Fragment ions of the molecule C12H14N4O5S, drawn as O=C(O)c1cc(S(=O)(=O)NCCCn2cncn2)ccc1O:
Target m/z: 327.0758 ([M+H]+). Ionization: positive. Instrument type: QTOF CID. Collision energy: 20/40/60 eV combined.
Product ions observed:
# Mid, 5–30 %
81.0343 91.0184 [C6H3O+] 107.0136 [C6H3O2+] 110.0721 [C5H8N3+] 119.0134 [C7H3O2+] 127.0983 [C5H11N4+] 135.0084 [C7H3O3+] 137.0242 [C7H5O3+] 148.0404 230.0126 [C8H8NO5S+] 240.0338 [C10H10NO4S+] 258.0435 [C10H12NO5S+]
# High, > 30 %
182.9754 [C7H3O4S+] 200.9860 309.0665 [C12H13N4O4S+] 327.0766 [C12H15N4O5S+]
Collision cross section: 171.5
